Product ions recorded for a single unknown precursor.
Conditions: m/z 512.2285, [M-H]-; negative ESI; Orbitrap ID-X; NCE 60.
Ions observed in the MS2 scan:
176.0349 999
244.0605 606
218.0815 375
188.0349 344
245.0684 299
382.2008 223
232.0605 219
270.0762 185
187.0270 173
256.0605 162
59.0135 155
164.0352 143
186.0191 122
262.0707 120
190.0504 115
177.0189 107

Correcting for [M-H]-, the parent compound comes out at 512.2285 + 1.0073 = 513.2358 Da.
Only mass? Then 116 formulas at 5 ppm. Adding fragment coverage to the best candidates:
C26H37F2NO5S -0.5 ppm, 100%
C28H35NO8 -1.0 ppm, 100%
C24H31F4N5O3 -1.0 ppm, 98%
C22H36N5O7P +1.1 ppm, 100%
C23H32N9O3P -1.6 ppm, 98%
Candidate C28H35NO8 preferred (-1.0 ppm, RDBE 12); candidates such as C22H36N5O7P achieve the same coverage only with more heteroatom kinds.
Going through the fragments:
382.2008 C23H28NO4-, loss of C5H6O4
270.0762 C15H12NO4-, loss of C13H22O4
256.0605 C14H10NO4-, loss of C14H24O4
244.0605 C13H10NO4-, loss of C15H24O4
232.0605 C12H10NO4-, loss of C16H24O4
218.0815 C12H12NO3-, loss of C16H22O5
59.0135 C2H3O2-, loss of C26H31NO6; acetate or sugar cross-ring ion
Fragment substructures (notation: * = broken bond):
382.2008 *N1Cc2c(cc3c4c2OC2C4C(CCC2(C)O)C(C)(CCC=C(C)C)O3)C1=O
59.0135 *CC(=O)O
State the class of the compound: Organic acids and derivatives > Carboxylic acids and derivatives > Amino acids, peptides, and analogues
The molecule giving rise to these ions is CC(C)=CCCC1(C)Oc2cc3c(c4c2C2C(O4)C(C)(O)CCC21)CN(C(CCC(=O)O)C(=O)O)C3=O (C28H35NO8).
